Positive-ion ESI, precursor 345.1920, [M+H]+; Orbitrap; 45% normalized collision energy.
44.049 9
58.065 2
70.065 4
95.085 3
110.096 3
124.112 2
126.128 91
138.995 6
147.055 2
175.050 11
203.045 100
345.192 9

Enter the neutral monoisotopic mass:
344.1848
Formula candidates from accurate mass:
C16H26F2N4S (+0.3 ppm), C18H24N4O3 (-0.3 ppm), C14H28F3N2O2P (+2.0 ppm), C13H25ClN8O (+2.1 ppm), C15H30F2O4S (+4.2 ppm); 22 CHNOPSFCl formulas within 5 ppm
Formula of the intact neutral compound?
C18H24N4O3
What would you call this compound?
N-[2-(1-methylpiperidin-4-yl)ethyl]-2,5-dioxo-2,3,4,5-tetrahydro-1H-1,4-benzodiazepine-8-carboxamide
SMILES:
CN1CCC(CCNC(=O)c2ccc3c(c2)NC(=O)CNC3=O)CC1
